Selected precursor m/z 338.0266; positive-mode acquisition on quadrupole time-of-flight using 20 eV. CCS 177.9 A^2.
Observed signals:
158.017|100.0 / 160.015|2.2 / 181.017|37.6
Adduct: [M+H]+
Formula: C15H10Cl2FN3O
Smiles: c1(NCc2nnc(-c3cccc(Cl)c3)o2)ccc(F)cc1Cl
Name: 2-chloro-N-{[5-(3-chlorophenyl)-1,3,4-oxadiazol-2-yl]methyl}-4-fluoroaniline
